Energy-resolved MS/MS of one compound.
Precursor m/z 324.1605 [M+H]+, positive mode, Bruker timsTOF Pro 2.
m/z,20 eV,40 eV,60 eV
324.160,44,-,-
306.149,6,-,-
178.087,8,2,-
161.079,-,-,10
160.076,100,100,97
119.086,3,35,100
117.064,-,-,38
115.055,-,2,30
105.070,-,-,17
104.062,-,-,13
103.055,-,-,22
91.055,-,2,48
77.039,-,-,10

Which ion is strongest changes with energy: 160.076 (C10H10NO+) at the low end, 119.086 (C9H11+) at the high end.
{"formula": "C20H21NO3", "smiles": "Cc1ccc(CC(=O)N2CCc3cccc(C(=O)O)c3C2)cc1C"}
